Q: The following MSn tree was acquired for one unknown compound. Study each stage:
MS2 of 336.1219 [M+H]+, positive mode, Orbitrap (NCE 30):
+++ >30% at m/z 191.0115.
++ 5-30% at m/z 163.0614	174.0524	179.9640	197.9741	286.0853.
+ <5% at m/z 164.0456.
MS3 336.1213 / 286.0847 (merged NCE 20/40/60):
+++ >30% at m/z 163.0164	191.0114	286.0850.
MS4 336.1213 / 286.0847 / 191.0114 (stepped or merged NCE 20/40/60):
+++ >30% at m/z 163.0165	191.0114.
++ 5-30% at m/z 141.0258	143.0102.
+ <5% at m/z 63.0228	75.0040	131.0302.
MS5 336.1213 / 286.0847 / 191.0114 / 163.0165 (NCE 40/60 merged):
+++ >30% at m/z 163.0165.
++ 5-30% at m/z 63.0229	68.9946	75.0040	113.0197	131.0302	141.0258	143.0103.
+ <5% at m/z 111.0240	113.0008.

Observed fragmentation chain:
C15H18F4NO3+, minus CH6O2 gives C14H12F4NO+, minus C6H9N gives C8H3F4O+, minus CO gives C7H3F4+
Formula: C15H17F4NO3
Smiles: COCC1(O)CCN(C(=O)c2cc(C(F)(F)F)ccc2F)CC1
